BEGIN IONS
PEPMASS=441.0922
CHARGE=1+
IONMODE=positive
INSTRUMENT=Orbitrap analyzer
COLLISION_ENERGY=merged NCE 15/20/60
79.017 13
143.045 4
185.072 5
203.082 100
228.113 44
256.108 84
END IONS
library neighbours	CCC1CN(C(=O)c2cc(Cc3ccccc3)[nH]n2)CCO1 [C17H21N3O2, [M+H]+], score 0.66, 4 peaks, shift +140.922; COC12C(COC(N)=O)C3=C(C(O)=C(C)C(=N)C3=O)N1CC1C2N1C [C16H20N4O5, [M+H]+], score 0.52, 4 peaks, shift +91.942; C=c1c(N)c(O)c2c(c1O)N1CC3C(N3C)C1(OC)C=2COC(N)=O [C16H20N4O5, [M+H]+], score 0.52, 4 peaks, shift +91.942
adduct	[M+H]+
formula	C21H21BrN4O2
smiles	Cc1cc(Br)ccc1NC(=O)CN(C)C(=O)c1cc(Cc2ccccc2)[nH]n1
